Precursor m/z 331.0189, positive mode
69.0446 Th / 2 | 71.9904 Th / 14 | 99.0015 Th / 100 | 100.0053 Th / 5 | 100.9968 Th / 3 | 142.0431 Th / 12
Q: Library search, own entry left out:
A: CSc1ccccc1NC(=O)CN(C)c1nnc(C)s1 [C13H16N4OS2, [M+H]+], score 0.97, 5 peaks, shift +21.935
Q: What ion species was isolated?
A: [M+H]+
Q: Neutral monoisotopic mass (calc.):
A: 330.0109
Q: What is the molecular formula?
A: C12H12Cl2N4OS
Q: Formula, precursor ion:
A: C12H13Cl2N4OS+
Q: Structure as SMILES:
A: Cc1nnc(N(C)CC(=O)Nc2c(Cl)cccc2Cl)s1
Q: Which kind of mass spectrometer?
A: Bruker timsTOF Pro 2
Q: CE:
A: 60 eV
Q: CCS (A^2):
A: 166.9
